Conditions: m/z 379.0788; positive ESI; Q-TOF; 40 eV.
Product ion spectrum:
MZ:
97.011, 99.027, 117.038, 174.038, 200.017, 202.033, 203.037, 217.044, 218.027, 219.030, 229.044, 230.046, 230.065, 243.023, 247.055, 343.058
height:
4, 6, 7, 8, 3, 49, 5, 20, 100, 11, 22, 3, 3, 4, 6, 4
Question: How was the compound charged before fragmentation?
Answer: [M+H]+
Question: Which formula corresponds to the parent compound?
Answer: C17H18N2O4S2
Question: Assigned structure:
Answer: O=C(O)c1csc(-c2cccc(CNC(=O)C3(O)CCSCC3)c2)n1
